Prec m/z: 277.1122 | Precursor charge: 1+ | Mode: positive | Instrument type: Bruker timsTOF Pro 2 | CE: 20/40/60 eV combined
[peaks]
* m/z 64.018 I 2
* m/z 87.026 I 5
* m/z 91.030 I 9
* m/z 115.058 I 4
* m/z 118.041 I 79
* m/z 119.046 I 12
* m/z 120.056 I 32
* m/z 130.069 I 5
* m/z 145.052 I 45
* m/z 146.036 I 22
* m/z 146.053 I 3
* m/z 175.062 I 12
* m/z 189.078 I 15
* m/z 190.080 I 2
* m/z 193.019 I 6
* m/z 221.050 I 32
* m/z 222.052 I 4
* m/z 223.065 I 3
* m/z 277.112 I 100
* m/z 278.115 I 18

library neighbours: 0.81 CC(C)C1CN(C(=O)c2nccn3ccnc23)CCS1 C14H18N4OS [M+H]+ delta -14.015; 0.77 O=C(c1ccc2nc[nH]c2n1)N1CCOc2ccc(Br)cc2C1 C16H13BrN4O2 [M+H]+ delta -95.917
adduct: [M+H]+
formula: C13H16N4OS
precursor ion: C13H17N4OS+
fragments: 221.050 C9H9N4OS+, 146.036 C7H4N3O+, 145.052 C7H5N4+, 120.056 C6H6N3+, 118.041 C6H4N3+
groups: amide; thioether; imidazole
smiles: CC1SCCN(C(=O)c2nccn3ccnc23)C1C
